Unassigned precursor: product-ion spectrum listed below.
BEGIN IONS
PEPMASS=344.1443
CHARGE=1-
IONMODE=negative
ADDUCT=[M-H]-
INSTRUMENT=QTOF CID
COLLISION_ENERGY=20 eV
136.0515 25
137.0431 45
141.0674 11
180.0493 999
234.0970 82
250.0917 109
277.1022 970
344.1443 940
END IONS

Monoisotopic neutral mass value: 345.1511. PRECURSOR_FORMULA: C18H22N3O2S-. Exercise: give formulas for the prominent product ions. 234.0970 C13H16NOS-, 180.0493 C9H10NOS-, 137.0431 C8H9S-. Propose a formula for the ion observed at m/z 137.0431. C8H9S-. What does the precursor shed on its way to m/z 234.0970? C5H6N2O. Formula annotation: C18H23N3O2S. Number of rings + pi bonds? 9. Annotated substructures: amide, thiophene. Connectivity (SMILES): C1CC1c1noc(C(NC(=O)C2CC2c2sccc2C)C(C)C)n1. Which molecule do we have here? N-[1-(3-cyclopropyl-1,2,4-oxadiazol-5-yl)-2-methylpropyl]-2-(3-methylthiophen-2-yl)cyclopropane-1-carboxamide.
